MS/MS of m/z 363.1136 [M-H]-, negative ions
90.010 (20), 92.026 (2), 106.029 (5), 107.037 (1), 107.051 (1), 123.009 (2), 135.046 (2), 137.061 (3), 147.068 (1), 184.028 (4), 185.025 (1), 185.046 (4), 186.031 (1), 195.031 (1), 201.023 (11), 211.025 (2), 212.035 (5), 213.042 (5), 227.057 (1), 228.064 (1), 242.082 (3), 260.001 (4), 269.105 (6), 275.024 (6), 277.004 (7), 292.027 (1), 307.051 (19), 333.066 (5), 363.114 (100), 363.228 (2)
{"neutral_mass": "364.1205", "formula": "C16H20N4O4S", "smiles": "COc1ccc(OC)c(S(=O)(=O)Nc2nn(C(C)(C)C)cc2C#N)c1", "name": "N-(1-tert-butyl-4-cyano-1H-pyrazol-3-yl)-2,5-dimethoxybenzene-1-sulfonamide", "instrument": "Bruker timsTOF Pro 2", "collision_energy": "20/40/60 eV combined", "ccs": "183.9"}
